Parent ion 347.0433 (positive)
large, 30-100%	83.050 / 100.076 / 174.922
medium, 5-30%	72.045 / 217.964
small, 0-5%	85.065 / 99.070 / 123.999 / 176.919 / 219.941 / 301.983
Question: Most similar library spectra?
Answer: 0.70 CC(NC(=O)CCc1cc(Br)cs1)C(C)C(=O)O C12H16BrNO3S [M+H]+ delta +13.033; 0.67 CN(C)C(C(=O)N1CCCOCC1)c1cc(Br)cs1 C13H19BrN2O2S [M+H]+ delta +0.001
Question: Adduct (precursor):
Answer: [M+H]+
Question: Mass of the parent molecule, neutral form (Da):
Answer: 346.0351
Question: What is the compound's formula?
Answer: C13H19BrN2O2S
Question: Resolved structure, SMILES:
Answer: O=C(NCC1CCCO1)C(c1cc(Br)cs1)N(C)C
Question: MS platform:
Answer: Bruker timsTOF Pro 2
Question: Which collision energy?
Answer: 40 eV
Question: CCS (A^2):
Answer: 171.0
